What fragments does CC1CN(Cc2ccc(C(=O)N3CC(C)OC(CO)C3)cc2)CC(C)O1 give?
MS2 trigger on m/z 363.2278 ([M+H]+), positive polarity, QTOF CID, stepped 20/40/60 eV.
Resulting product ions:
>30%: 363.230 248.129 91.055
5-30%: 220.134
<5%: 90.047 130.087 105.071
